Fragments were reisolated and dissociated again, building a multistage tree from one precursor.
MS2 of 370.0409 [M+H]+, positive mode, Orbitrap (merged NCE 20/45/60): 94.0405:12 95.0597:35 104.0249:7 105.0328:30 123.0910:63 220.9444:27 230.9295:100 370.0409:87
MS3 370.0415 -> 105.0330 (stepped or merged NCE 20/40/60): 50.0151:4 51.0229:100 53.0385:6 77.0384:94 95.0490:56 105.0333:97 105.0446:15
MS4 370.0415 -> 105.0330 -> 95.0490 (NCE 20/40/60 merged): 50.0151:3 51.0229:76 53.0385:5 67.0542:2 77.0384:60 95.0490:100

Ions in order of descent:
C14H17IN3O+ -(C7H12IN3)-> C7H5O+
Question: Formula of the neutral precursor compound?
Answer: C14H16IN3O
Question: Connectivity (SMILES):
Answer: CCn1nc(C)c(NC(=O)c2cccc(I)c2)c1C
